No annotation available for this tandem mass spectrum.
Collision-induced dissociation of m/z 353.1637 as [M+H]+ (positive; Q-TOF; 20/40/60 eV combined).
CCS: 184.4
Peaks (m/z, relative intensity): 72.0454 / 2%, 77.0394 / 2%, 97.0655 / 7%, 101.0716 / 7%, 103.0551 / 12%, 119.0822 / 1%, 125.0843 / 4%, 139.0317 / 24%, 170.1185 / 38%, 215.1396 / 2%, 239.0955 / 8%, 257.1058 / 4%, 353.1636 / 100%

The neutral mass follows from [M+H]+ as 353.1637 - 1.0073 = 352.1564 Da.
formula_candidates=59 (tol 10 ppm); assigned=C18H25ClN2O3; error=+3.0 ppm; rdbe=7
The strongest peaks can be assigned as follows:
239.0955 C12H16ClN2O+, loss of C6H10O2
170.1185 C9H16NO2+, loss of C9H10ClNO
139.0317 C8H8Cl+, loss of C10H18N2O3
125.0843 C7H11NO+, loss of C11H15ClNO2
103.0551 C8H7+, loss of C10H19ClN2O3
101.0716 C4H9N2O+, loss of C14H17ClO2
97.0655 C6H9O+, loss of C12H17ClN2O2
Answer: C18H25ClN2O3, CC(NC(=O)CN1CCOC2(CCOCC2)C1)c1ccccc1Cl
